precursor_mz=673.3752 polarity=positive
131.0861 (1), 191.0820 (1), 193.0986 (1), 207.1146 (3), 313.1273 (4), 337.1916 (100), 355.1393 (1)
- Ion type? [2M+H]+
- Which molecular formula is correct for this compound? C21H24N2O2
- What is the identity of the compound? 4-{2-[(1,2,3,4-tetrahydronaphthalen-1-yl)methyl]pyrrolidine-1-carbonyl}-1,2-dihydropyridin-2-one
- Structure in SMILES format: c12ccccc1C(CC1CCCN1C(=O)c1cc[nH]c(=O)c1)CCC2
- Which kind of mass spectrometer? Bruker timsTOF Pro 2
- Which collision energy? 40 eV
- Collision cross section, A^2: 252.9
